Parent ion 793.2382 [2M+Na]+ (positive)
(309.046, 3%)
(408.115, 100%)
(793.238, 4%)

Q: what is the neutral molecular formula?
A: C17H18F3N3O4
Q: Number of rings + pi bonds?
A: 9
Q: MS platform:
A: Bruker timsTOF Pro 2
Q: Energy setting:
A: 20/40/60 eV combined
Q: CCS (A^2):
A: 259.3
